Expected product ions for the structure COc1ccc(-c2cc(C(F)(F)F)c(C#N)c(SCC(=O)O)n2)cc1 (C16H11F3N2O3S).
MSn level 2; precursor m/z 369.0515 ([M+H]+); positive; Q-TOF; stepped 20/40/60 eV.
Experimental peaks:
211.0328 8
254.0511 8
279.0202 20
280.0274 26
292.0277 8
308.0230 33
323.0465 100
325.0504 11
351.0412 28
369.0517 42
